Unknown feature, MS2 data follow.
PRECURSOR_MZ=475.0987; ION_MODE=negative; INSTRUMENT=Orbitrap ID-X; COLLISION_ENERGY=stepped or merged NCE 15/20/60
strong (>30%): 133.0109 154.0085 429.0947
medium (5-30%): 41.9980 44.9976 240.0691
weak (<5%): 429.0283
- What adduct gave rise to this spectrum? [M+HCOO]-
- Determine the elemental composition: C21H22N2O4S2
- Structural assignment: O=C(NCCc1ccc(S(=O)(=O)N2CCOCC2)cc1)c1cc2ccccc2s1
- Give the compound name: N-{2-[4-(morpholin-4-ylsulfonyl)phenyl]ethyl}-1-benzothiophene-2-carboxamide
